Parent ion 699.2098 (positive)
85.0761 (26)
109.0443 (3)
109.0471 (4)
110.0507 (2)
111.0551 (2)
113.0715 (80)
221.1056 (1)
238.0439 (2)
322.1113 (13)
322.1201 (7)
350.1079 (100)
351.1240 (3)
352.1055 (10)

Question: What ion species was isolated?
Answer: [2M+H]+
Question: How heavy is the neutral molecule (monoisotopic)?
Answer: 349.1009
Question: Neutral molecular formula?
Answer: C15H16FN5O2S
Question: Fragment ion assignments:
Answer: 350.1079 C15H17FN5O2S+; 113.0715 C5H9N2O+; 109.0443 C7H6F+; 85.0761 C4H9N2+
Question: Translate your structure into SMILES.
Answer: O=C1CN(Cc2nnc(C(=O)NCc3ccc(F)cc3)s2)CCN1
Question: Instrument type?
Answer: Bruker timsTOF Pro 2
Question: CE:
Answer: 20/40/60 eV combined
Question: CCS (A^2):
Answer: 237.0
